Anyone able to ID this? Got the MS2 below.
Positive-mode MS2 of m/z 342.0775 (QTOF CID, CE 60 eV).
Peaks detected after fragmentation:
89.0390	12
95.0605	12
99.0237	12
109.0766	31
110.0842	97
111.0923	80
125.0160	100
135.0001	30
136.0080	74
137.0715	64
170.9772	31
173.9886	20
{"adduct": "[M+H]+", "neutral_mass": "341.0698", "formula": "C15H17Cl2N3O2", "rdbe": "8", "groups": "amide; alcohol; benzene ring; pyrazole; aryl chloride", "smiles": "Cc1nn(C)c(C)c1C(=O)NC(CO)c1c(Cl)cccc1Cl"}
